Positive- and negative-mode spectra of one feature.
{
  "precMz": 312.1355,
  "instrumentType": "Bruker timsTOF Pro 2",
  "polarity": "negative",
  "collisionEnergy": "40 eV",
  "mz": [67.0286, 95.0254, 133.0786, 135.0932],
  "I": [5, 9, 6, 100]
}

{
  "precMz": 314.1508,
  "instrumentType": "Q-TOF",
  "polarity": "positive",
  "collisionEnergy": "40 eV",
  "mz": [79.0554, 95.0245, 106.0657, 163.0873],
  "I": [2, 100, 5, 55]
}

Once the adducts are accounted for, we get 313.1428 from 312.1355 as [M-H]-, 313.1435 from 314.1508 as [M+H]+.
Provide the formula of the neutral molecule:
C17H19N3O3
Main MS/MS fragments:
from the [M-H]- precursor, 135.0932 C8H11N2-; 133.0786 C8H9N2-; 95.0254 C4H3N2O-; 67.0286 C3H3N2-
Resolved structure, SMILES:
O=C(NC(C(=O)O)c1ccccc1)c1ccn(C2CCCC2)n1
